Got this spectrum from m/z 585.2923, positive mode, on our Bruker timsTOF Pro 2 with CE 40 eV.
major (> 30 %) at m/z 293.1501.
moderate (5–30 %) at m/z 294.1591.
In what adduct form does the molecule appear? [2M+H]+. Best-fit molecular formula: C15H20N2O4.
